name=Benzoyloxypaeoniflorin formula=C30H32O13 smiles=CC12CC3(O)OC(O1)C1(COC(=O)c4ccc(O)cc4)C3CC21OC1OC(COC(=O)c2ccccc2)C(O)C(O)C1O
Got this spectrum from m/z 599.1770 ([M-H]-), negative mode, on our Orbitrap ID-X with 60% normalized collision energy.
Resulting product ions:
137.0236 100 C7H5O3-
93.0339 61 C6H5O-
121.0288 31 C7H5O2-
135.0444 11 C8H7O2-
165.0547 7 C9H9O3-
123.0444 5 C7H7O2-
177.0547 4 C10H9O3-
151.0391 3 C8H7O3-
